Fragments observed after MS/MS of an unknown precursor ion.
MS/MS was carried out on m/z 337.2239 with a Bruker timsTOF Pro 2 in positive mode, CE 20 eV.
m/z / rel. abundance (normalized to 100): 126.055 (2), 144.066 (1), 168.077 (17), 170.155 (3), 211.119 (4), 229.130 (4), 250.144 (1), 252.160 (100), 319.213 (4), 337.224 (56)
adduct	[M+H]+
formula	C17H28N4O3
name	1-(2-cyclohexylmorpholin-4-yl)-3-[3-(dimethylamino)-1,2,4-oxadiazol-5-yl]propan-1-one
smiles	c1(N(C)C)noc(CCC(=O)N2CCOC(C3CCCCC3)C2)n1
